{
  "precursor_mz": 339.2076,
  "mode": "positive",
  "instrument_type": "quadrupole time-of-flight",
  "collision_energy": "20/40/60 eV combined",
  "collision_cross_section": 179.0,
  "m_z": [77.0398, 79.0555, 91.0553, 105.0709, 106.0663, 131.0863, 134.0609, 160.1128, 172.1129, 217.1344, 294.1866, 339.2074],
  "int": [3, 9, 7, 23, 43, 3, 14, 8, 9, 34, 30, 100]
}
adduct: [M+H]+
neutral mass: 338.1994
precursor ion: C21H27N2O2+
fragments: 294.1866 C20H24NO+; 217.1344 C13H17N2O+; 172.1129 C12H14N+; 160.1128 C11H14N+; 134.0609 C8H8NO+; 106.0663 C7H8N+; 105.0709 C8H9+; 79.0555 C6H7+
neutral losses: CH3NO (formamide (or NH3 + CO)) to 294.1866
diagnostic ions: 91.0553 = benzyl/tropylium; 77.0398 = phenyl
formula: C21H26N2O2
rdbe: 10
groups: amide, tertiary amine, benzene ring, piperidine
smiles: NC(=O)C(c1ccccc1)N1CCC(OCCc2ccccc2)CC1
